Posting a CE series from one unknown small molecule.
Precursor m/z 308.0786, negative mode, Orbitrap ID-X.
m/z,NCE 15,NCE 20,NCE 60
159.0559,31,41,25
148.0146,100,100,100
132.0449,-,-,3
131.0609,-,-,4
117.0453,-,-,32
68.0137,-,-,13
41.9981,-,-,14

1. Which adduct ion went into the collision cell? [M-H]-
2. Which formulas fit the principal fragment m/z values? 159.0559 C9H7N2O-, 148.0146 C6H2N3O2-, 68.0137 C3H2NO-, 41.9981 CNO-
3. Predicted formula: C15H11N5O3
4. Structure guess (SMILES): NC(=O)c1nccnc1C(=O)Nc1cccc(-c2ncco2)c1
